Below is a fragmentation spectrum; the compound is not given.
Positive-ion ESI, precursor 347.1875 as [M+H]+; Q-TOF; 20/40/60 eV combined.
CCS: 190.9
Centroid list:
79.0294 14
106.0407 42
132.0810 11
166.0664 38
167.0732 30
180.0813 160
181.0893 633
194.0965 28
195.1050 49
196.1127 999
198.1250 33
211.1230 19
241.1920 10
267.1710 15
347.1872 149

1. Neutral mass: 346.1794
2. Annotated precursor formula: C21H23N4O+
3. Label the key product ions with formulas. 196.1127 C14H14N+; 195.1050 C14H13N+; 181.0893 C13H11N+; 180.0813 C13H10N+; 106.0407 C5H4N3+
4. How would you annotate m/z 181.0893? C13H11N+
5. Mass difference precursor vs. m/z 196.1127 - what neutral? C7H9N3O
6. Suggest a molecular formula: C21H22N4O
7. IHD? 13
8. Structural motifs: amide; benzene ring; pyridine
9. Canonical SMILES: C(C)N(C(=O)c1cnccn1)C(c1cccnc1)c1cc(C)cc(C)c1
